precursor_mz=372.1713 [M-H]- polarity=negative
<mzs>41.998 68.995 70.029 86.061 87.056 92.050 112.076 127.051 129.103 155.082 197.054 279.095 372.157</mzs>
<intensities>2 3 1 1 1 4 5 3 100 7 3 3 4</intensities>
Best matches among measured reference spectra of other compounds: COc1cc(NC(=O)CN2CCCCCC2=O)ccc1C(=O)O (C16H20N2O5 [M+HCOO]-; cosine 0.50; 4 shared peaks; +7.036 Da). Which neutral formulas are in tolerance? C20H27ClF3N (+0.4 ppm), C23H23N3O2 (-1.2 ppm), C20H24FN3O3 (-4.3 ppm); 33 CHNOPSFCl formulas within 5 ppm. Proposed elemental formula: C20H24FN3O3. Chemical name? 2-[({[3-(2-fluorophenoxy)phenyl]methyl}carbamoyl)amino]-N-propylpropanamide. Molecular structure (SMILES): CCCNC(=O)C(C)NC(=O)NCc1cccc(Oc2ccccc2F)c1. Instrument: Orbitrap ID-X. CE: merged NCE 20/30/60.
